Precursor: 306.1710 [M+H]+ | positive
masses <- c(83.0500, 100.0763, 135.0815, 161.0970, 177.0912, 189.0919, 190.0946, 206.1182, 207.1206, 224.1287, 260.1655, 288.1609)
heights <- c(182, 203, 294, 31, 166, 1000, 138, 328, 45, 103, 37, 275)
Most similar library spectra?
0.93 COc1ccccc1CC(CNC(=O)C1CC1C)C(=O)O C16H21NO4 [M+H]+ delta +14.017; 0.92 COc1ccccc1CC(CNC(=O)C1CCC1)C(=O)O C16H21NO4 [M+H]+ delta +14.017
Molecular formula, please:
C17H23NO4
Which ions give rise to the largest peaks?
206.1182 C12H16NO2+; 189.0919 C12H13O2+; 135.0815 C9H11O+
Assigned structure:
C1(C)CC1C(=O)NCC(Cc1ccc(OCC)cc1)C(=O)O
MS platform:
Bruker timsTOF Pro 2
Energy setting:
20 eV
CCS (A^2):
252.7
